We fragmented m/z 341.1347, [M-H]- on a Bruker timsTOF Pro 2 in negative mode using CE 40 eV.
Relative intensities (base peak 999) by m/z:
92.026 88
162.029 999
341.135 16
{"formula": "C14H17F3N6O", "smiles": "Cn1cnnc1C1CC(O)C(CNc2nccc(C(F)(F)F)n2)C1"}
